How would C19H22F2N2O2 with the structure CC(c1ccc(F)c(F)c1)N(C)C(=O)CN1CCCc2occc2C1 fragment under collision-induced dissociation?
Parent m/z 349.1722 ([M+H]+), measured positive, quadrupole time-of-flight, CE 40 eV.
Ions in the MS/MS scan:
m/z: 77.040 | I: 6
m/z: 91.055 | I: 10 C7H7+
m/z: 93.071 | I: 7
m/z: 95.050 | I: 7 C6H7O+
m/z: 101.039 | I: 6
m/z: 107.050 | I: 10 C7H7O+
m/z: 108.081 | I: 5 C7H10N+
m/z: 121.046 | I: 7
m/z: 121.065 | I: 22 C8H9O+
m/z: 122.097 | I: 73
m/z: 124.113 | I: 9 C8H14N+
m/z: 134.097 | I: 5 C9H12N+
m/z: 141.052 | I: 100 C8H7F2+
m/z: 150.092 | I: 67
m/z: 181.134 | I: 12
m/z: 321.178 | I: 12 C18H23F2N2O+
Collision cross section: 182.8
